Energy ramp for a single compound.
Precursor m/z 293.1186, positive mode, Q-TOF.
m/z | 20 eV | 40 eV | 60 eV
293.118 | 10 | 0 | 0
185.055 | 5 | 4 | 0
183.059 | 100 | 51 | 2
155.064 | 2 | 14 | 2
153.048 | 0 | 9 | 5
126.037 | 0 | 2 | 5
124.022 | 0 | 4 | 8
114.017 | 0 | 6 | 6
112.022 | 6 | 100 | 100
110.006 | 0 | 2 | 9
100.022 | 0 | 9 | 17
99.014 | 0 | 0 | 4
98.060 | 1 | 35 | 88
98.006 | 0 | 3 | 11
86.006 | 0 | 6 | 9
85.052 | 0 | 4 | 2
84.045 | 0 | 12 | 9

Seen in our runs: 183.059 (C8H11N2OS+) tops the low-energy scan, 112.022 (C5H6NS+) tops the high-energy scan.
Fragmented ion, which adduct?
[M+H]+
Write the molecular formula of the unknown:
C12H16N6OS
What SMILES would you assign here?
s1ccnc1C1CN(Cc2nnnn2C2CC2)CCO1
